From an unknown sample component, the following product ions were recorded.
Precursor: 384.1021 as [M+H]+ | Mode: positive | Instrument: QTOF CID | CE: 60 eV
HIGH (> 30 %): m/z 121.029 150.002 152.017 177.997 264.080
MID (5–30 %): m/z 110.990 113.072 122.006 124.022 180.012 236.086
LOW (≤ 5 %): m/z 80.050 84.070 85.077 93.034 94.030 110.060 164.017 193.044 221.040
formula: C19H17N3O4S
smiles: O=C(c1cnc(-c2ccco2)s1)N1CCN(C(=O)c2ccccc2O)CC1
